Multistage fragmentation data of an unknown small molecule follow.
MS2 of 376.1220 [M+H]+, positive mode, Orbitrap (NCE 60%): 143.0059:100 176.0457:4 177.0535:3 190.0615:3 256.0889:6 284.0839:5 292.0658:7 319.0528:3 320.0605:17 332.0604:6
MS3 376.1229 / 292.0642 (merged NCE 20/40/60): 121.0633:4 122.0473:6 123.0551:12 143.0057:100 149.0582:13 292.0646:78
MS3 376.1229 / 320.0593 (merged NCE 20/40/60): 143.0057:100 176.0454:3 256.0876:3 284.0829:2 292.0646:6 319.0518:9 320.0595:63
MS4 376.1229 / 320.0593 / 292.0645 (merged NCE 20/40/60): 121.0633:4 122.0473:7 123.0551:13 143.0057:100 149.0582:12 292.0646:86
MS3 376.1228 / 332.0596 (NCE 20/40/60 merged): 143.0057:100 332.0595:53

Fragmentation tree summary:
C19H20ClFN3O2+, minus C5H8O gives C14H12ClFN3O+
C19H20ClFN3O2+, minus C4H8 gives C15H12ClFN3O2+, minus CO gives C14H12ClFN3O+
C19H20ClFN3O2+, minus C3H8 gives C16H12ClFN3O2+
Q: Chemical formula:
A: C19H19ClFN3O2
Q: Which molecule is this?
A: N-(2-chloro-6-fluorobenzyl)-6,7-diethoxyquinazolin-4-amine
Q: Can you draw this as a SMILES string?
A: CCOc1cc2ncnc(NCc3c(F)cccc3Cl)c2cc1OCC
